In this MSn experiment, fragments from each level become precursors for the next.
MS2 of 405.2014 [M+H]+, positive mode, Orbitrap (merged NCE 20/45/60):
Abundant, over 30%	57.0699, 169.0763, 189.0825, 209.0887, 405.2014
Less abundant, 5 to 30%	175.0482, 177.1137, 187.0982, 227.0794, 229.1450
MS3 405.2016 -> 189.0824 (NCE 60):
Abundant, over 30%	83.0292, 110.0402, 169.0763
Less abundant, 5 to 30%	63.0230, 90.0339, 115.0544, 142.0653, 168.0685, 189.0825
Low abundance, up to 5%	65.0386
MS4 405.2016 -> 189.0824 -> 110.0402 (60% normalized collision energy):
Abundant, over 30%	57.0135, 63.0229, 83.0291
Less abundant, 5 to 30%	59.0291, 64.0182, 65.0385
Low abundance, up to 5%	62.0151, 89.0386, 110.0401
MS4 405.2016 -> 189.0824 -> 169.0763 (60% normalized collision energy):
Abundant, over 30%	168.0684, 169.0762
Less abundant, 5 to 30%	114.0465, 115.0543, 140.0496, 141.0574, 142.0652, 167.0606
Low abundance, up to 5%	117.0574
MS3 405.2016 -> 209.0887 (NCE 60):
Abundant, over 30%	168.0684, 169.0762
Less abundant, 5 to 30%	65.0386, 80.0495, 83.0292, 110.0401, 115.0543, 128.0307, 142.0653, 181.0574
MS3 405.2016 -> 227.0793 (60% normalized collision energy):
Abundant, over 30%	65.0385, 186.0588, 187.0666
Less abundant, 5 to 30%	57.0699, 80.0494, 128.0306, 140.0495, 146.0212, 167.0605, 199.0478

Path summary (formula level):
C20H24F3N6+ -(C9H14F2N4)-> C11H10FN2+ -(C5H5N)-> C6H5FN+
C20H24F3N6+ -(C9H14F2N4)-> C11H10FN2+ -(FH)-> C11H9N2+
C20H24F3N6+ -(C9H13FN4)-> C11H11F2N2+
C20H24F3N6+ -(C9H14N4)-> C11H10F3N2+
Formula: C20H23F3N6
Smiles: CC(C)(C)c1ccc2nnc(C3CCN(c4ncccc4C(F)(F)F)CC3)n2n1
